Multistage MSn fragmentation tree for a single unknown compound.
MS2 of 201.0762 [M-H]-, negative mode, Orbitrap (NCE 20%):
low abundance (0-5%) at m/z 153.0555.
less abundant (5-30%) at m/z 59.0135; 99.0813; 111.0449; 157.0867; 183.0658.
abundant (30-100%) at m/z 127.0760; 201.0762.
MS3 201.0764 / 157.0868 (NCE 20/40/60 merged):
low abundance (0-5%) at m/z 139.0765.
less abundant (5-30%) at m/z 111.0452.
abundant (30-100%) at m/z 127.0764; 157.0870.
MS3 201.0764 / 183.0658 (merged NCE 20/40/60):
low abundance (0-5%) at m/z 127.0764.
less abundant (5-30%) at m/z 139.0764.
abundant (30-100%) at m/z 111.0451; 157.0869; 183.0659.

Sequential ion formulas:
C9H13O5-, minus CO2 gives C8H13O3-
C9H13O5-, minus H2O gives C9H11O4-
Which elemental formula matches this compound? C9H14O5. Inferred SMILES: CCC(C)(O)C1(C(=O)O)COC(=O)C1.
